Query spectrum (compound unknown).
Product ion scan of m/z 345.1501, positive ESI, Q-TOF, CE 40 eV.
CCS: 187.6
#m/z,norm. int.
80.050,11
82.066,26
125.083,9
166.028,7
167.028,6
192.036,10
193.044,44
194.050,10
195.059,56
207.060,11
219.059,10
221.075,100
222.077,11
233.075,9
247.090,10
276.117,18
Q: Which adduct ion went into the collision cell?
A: [M+H]+
Q: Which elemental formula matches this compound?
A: C16H20N6OS
Q: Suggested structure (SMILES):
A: CCOc1ccc2nc(N3CCN(Cc4nc[nH]n4)CC3)sc2c1
